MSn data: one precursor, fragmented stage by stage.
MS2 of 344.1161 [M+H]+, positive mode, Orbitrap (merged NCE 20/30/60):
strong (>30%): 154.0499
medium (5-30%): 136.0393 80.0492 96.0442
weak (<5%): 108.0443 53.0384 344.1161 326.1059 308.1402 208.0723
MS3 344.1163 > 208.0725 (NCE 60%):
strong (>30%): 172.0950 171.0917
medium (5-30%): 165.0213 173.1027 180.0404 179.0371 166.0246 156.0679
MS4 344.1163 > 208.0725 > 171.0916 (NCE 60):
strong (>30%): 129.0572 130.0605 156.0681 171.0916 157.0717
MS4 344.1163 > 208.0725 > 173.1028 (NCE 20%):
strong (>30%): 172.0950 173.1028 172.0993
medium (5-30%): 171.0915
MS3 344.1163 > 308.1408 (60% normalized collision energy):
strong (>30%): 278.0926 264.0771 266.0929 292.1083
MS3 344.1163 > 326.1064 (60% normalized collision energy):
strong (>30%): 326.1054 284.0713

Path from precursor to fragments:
C18H19ClN3O2+ -(ClH)-> C18H18N3O2+
C18H19ClN3O2+ -(H2O)-> C18H17ClN3O+
Question: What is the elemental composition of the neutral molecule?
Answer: C18H18ClN3O2
Question: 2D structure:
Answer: Cn1cccc(C(=O)N2CCN(C3CC3)c3ccc(Cl)cc32)c1=O
